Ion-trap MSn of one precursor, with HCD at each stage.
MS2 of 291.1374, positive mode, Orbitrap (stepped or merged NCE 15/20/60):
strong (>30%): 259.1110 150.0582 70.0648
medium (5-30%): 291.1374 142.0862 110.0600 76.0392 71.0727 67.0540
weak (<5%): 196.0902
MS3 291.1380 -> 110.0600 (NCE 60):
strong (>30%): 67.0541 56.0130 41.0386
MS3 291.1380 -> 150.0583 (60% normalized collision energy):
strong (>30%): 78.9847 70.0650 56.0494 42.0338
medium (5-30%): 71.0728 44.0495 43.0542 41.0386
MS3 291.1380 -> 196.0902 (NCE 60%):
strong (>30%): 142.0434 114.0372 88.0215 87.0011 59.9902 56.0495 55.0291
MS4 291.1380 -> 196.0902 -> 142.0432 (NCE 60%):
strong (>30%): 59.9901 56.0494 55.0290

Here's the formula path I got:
C12H23N2O4S+ -(C6H15NO3S)-> C6H8NO+
C12H23N2O4S+ -(C7H11NO2)-> C5H12NO2S+
Question: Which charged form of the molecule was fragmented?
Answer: [M+H]+
Question: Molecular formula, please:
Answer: C12H22N2O4S
Question: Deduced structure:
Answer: O=S1(=O)CCN(C(=O)NCC2(OC)CCC2)C(C)C1
